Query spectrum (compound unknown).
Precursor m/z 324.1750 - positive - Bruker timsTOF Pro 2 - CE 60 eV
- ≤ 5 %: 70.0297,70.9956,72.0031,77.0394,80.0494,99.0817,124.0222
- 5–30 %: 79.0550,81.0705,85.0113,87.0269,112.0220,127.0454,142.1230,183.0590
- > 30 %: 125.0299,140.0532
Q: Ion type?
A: [M+H]+
Q: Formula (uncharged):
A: C16H25N3O2S
Q: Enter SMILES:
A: c1(CCNC(=O)N2CCOC3(CCCC3)C2)ncc(CC)s1
